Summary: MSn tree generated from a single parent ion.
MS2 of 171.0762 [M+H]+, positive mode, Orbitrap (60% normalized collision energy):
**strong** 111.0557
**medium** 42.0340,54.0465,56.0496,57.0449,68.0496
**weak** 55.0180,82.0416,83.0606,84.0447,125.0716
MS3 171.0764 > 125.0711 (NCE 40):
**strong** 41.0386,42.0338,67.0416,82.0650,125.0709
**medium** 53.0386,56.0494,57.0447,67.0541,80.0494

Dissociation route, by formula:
C7H11N2O3+ -(CH2O2)-> C6H9N2O+
Which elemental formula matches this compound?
C7H10N2O3
Give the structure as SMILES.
CC1=NNC(=O)C1CCC(=O)O
